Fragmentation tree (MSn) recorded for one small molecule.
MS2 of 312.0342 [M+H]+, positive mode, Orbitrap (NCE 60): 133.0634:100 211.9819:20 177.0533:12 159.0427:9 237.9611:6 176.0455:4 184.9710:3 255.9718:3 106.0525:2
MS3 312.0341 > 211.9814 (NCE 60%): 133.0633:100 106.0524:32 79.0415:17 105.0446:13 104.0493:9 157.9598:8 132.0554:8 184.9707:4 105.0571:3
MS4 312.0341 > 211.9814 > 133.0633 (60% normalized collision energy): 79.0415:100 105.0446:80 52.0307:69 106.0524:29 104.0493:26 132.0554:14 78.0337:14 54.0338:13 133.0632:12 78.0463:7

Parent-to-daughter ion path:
C12H15BrN3O2+ -(C5H8O2)-> C7H7BrN3+ -(Br)-> C7H7N3+
1. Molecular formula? C12H14BrN3O2
2. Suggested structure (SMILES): c12cn[nH]c1cc(Br)c(NC(=O)OC(C)(C)C)c2
